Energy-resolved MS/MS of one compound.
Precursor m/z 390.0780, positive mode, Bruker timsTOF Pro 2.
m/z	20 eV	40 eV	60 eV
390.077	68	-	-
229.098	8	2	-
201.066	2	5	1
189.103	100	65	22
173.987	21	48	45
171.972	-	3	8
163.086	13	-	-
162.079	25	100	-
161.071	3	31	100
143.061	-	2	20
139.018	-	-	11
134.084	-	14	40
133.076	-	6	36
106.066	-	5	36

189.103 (C11H13N2O+) rules the low-energy spectrum, and 161.071 (C9H9N2O+) rules the high-energy one.
1. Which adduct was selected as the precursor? [M+H]+
2. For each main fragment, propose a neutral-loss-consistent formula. 189.103 C11H13N2O+; 173.987 C7H6Cl2N+; 163.086 C9H11N2O+; 161.071 C9H9N2O+; 143.061 C9H7N2+; 139.018 C10H3O+; 134.084 C8H10N2+; 133.076 C8H9N2+
3. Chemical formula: C19H17Cl2N3O2
4. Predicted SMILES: O=C1CCc2ccc(NC3CCN(c4ccc(Cl)c(Cl)c4)C3=O)cc2N1
